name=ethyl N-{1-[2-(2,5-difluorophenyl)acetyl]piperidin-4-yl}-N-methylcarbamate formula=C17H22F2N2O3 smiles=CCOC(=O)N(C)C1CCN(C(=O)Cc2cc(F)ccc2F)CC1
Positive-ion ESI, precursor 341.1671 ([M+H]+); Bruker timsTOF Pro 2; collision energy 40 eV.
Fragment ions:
Abundant (30-100%) at m/z 127.0361 84.0814.
Less abundant (5-30%) at m/z 238.1043.
Low abundance (0-5%) at m/z 184.0576 141.1028 82.0656 76.0399 67.0547.
Ion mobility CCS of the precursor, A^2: 177.0
